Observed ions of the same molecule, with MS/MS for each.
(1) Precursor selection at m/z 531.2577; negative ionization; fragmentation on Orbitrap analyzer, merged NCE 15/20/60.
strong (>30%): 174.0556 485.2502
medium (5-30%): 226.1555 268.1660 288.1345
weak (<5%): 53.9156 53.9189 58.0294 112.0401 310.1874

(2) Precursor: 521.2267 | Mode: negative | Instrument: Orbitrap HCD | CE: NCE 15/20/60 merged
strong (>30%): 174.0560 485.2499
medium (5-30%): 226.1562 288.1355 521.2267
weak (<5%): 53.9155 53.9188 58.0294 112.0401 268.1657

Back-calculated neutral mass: 486.2595 from 531.2577 as [M+HCOO]-; 486.2573 from 521.2267 as [M+Cl]-.
FORMULA	C24H34N6O5
FRAGMENTS	from the [M+Cl]- precursor, 485.2499 C24H33N6O5-; 288.1355 C15H18N3O3-; 226.1562 C11H20N3O2-; 174.0560 C10H8NO2-; 112.0401 C5H6NO2-
SMILES	CC(=O)NC(CC(C)C)C(=O)NC(CCCN=C(N)N)C(=O)Nc1ccc2c(C)cc(=O)oc2c1
NAME	Ac-Leu-Arg-AMC
